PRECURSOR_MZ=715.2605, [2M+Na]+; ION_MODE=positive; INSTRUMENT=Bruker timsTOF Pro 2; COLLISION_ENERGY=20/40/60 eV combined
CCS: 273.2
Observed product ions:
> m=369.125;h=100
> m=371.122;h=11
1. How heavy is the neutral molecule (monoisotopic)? 346.1351
2. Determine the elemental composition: C18H22N2O3S
3. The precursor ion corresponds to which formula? C36H44N4NaO6S2+
